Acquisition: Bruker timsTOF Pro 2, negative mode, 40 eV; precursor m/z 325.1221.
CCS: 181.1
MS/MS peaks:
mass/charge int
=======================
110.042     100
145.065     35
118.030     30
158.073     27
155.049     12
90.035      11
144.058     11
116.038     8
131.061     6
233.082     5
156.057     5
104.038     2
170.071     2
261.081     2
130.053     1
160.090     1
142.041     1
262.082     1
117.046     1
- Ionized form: [M-H]-
- What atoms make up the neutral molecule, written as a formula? C16H15FN6O
- Predicted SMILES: Cc1nnnn1-c1cccc(NCC(=O)Nc2ccccc2F)c1
